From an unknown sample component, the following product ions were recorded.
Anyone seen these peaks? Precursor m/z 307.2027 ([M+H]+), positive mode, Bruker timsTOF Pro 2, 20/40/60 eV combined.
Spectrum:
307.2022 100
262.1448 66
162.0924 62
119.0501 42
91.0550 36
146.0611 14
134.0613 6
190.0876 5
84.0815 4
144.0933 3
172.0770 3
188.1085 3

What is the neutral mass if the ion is [M+H]+? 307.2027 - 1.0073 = 306.1954 Da.
At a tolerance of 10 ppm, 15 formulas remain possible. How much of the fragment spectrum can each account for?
C17H26N2O3 +3.5 ppm, 98%
C12H27ClN6O +6.3 ppm, 31%
C10H23FN8O2 +8.6 ppm, 33%
C22H26O -9.6 ppm, 32%
With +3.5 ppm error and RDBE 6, C17H26N2O3 fits the fragments better than the alternatives.
Interpreting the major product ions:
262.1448 C15H20NO3+, loss of dimethylamine or ethylamine (C2H7N)
190.0876 C11H12NO2+, loss of C6H15NO
162.0924 C10H12NO+, loss of C7H15NO2
146.0611 C9H8NO+, loss of C8H19NO2
134.0613 C8H8NO+, loss of C9H19NO2
119.0501 C8H7O+, loss of C9H20N2O2
91.0550 C7H7+, loss of C10H20N2O3; benzyl/tropylium
For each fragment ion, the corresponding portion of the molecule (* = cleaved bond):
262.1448 *C(=O)c1ccccc1CN1CC(CO)OC(C)(C)C1
162.0924 *Cc1ccccc1C(=O)N(C)C
146.0611 *c1ccccc1C(=O)N(C)C
119.0501 *Cc1ccccc1C(*)=O
Formula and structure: C17H26N2O3; CN(C)C(=O)c1ccccc1CN1CC(CO)OC(C)(C)C1
